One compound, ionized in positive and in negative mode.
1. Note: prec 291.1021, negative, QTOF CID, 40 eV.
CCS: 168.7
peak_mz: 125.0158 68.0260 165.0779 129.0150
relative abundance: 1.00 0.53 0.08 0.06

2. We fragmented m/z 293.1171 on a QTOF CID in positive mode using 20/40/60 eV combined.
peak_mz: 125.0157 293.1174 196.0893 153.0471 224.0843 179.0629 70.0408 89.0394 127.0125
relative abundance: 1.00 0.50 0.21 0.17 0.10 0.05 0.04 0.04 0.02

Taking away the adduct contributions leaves 292.1094 from 291.1021 as [M-H]-, 292.1098 from 293.1171 as [M+H]+.
Q: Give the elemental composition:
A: C14H17ClN4O
Q: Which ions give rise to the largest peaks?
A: from the [M-H]- precursor, 165.0779 C7H9N4O-, 125.0158 C7H6Cl-, 68.0260 C2H2N3-
Q: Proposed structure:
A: CC(Cc1ccc(Cl)cc1)NC(=O)C(C)n1cncn1
